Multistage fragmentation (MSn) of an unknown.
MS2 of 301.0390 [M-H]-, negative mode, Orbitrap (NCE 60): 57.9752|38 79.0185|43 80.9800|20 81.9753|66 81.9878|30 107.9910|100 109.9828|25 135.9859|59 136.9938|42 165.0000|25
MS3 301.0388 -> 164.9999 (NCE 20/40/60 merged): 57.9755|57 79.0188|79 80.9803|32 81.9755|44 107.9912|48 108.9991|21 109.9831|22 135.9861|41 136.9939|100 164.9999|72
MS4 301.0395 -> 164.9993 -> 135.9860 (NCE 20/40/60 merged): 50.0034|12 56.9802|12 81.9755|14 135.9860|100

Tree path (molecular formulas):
C13H9N4O3S- -(C7H6NO2)-> C6H3N3OS- -(HN2)-> C6H2NOS-
Formula: C13H10N4O3S
Smiles: c1(-c2ccco2)nc(SCc2ccc([N+](=O)[O-])cc2)n[nH]1
